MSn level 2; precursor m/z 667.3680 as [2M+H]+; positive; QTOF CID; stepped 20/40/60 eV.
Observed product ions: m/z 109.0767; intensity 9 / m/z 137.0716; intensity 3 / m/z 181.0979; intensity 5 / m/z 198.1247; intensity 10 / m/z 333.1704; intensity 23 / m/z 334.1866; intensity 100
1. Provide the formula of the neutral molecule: C16H23N5O3
2. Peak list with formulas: 334.1866 C16H24N5O3+; 198.1247 C9H16N3O2+; 109.0767 C6H9N2+
3. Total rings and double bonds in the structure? 8
4. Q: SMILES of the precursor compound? CCn1cc(OC2COCC2NC(=O)Cc2c(C)n[nH]c2C)cn1
